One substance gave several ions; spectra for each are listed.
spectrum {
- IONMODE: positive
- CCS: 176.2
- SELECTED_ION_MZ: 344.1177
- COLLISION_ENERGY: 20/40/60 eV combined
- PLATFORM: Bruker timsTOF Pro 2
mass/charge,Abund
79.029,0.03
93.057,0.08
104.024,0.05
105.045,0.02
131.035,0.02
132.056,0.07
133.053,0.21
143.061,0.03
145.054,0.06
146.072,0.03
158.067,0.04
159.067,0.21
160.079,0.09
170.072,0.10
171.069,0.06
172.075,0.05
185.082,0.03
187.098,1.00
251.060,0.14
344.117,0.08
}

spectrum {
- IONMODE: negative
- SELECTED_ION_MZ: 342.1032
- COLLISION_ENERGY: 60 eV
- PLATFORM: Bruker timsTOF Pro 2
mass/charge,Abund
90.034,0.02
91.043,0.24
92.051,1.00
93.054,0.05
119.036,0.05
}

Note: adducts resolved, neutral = 343.1104 from 344.1177 as [M+H]+, 343.1105 from 342.1032 as [M-H]-.
Proposed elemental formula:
C16H17N5O2S
Which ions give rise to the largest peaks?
from the [M+H]+ precursor, 251.060 C10H11N4O2S+; 187.098 C10H11N4+; 170.072 C10H8N3+; 159.067 C8H7N4+; 93.057 C6H7N+
Putative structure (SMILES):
N1(c2nccnc2C#N)CCCC(S(=O)(=O)Nc2ccccc2)C1
